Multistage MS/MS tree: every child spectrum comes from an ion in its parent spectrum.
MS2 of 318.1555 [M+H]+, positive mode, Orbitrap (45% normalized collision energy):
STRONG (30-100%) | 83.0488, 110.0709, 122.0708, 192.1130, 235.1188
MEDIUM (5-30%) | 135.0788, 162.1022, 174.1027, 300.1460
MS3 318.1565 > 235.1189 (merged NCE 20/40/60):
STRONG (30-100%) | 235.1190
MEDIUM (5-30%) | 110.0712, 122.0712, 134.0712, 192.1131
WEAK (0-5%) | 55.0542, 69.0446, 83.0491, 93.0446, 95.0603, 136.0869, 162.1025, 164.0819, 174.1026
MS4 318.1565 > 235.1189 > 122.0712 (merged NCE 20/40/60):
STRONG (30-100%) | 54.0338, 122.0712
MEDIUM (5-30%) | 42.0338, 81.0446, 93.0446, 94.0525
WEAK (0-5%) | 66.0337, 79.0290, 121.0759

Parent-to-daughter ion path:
C15H20N5O3+ -(C4H5NO)-> C11H15N4O2+ -(C5H7NO2)-> C6H8N3+
Elemental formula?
C15H19N5O3
What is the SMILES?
Cc1nccc(NC2COCCC2NC(=O)c2cc(C)on2)n1
